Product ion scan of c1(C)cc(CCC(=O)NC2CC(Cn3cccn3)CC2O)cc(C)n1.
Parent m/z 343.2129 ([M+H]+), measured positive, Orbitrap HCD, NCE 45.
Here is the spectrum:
Intense (30-100%): 162.0913	134.0963	96.0805	79.0539	69.0444 | Moderate (5-30%): 343.2140	179.1181	114.0911	97.0645 | Faint (0-5%): 325.2033	180.1022	147.0916	95.0488	77.0382
